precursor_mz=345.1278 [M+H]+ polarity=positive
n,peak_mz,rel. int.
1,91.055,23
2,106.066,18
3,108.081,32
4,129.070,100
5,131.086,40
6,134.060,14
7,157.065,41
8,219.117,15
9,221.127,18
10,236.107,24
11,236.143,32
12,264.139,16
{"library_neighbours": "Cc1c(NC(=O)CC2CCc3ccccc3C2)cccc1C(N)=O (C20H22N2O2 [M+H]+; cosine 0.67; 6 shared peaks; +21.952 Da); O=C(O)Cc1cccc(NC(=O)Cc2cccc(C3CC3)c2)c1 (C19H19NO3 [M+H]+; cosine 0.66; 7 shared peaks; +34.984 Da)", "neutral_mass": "344.1195", "candidate_formulas": "C13H23F2O6P (+1.4 ppm), C18H20N2O3S (+3.1 ppm), C13H27Cl2N2O2P (+5.2 ppm), C13H21ClN6OS (+5.6 ppm), C15H18F2N2O5 (+6.2 ppm); 79 CHNOPSFCl formulas within 10 ppm", "formula": "C18H20N2O3S", "precursor_ion": "C18H21N2O3S+", "smiles": "NS(=O)(=O)Cc1cccc(NC(=O)C2CCCc3ccccc32)c1", "instrument": "Bruker timsTOF Pro 2", "collision_energy": "40 eV", "ccs": "181.3"}
